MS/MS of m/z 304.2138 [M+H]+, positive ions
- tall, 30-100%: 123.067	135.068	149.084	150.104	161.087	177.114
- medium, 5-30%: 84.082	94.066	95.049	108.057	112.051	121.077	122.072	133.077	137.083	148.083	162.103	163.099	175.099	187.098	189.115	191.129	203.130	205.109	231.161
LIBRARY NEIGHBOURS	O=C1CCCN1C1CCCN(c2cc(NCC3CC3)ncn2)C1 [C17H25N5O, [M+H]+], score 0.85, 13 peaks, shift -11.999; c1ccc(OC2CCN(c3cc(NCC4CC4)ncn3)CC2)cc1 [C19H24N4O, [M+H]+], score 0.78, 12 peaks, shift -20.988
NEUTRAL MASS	303.2059
FORMULA	C16H25N5O
FRAGMENTS	203.130 C11H15N4+; 189.115 C10H13N4+; 177.114 C9H13N4+; 150.104 C8H12N3+; 149.084 C7H9N4+; 135.068 C6H7N4+; 123.067 C5H7N4+; 122.072 C6H8N3+
SMILES	CN(C)C(=O)C1CCCN(c2cc(NCC3CC3)ncn2)C1
INSTRUMENT	Bruker timsTOF Pro 2
COLLISION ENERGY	60 eV
CCS	177.6
